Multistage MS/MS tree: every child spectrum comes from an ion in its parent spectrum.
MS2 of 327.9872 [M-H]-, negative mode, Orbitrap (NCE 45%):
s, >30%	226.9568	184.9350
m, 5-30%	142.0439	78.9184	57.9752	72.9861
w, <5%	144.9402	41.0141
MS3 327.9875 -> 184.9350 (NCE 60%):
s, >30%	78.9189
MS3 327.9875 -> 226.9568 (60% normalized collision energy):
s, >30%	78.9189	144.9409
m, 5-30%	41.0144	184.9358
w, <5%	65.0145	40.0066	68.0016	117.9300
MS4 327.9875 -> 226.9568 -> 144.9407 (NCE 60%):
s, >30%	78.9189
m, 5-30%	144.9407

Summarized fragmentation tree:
C10H11BrN5OS- -(C5H9N3S)-> C5H2BrN2O-
- MolecularFormula: C10H12BrN5OS
- Canonical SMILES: CC(C)c1nnc(NC(=O)Cn2cc(Br)cn2)s1
